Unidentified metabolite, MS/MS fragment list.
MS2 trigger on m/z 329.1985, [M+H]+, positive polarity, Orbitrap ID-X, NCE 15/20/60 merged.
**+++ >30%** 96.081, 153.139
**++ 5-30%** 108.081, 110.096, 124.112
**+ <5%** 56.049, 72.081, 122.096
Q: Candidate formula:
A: C18H24N4O2
Q: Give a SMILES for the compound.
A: COc1ccc(-c2noc(C(C)N3CCC4(CCNC4)C3)n2)cc1
